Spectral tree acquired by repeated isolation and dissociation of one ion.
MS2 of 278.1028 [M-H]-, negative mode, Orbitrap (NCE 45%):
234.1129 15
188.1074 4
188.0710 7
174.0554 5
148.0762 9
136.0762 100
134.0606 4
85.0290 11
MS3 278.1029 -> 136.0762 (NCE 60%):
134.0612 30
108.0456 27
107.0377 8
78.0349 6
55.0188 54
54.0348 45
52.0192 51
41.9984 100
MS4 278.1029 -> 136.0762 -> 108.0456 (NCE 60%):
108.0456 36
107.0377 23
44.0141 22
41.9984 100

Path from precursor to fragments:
C14H16NO5- -(C6H6O4)-> C8H10NO- -(C2H4)-> C6H6NO-
{"formula": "C14H17NO5", "smiles": "Cc1ccc(NC(=O)C2CCC(C(=O)O)O2)c(C)c1O", "name": "rac-(2R,5S)-5-[(3-hydroxy-2,4-dimethylphenyl)carbamoyl]oxolane-2-carboxylic acid"}
